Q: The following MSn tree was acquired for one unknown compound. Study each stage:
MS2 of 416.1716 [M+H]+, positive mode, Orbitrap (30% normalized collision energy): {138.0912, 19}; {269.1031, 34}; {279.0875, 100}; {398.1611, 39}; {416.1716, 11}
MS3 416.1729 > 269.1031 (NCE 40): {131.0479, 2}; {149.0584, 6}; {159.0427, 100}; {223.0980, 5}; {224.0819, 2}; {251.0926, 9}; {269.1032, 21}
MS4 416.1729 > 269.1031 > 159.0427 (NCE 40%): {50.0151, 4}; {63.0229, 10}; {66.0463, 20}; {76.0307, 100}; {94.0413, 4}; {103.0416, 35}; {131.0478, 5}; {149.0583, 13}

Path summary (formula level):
C23H22N5O3+ -(C9H9NO)-> C14H13N4O2+ -(C6H8NO)-> C8H5N3O+
What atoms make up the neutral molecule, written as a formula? C23H21N5O3
Structure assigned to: 3-{[(4-ETHOXYPHENYL)CARBAMOYL]METHYL}-N-PHENYL-[1,2,4]TRIAZOLO[4,3-A]PYRIDINE-6-CARBOXAMIDE
Resolved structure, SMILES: CCOc1ccc(NC(=O)Cc2nnc3ccc(C(=O)Nc4ccccc4)cn23)cc1
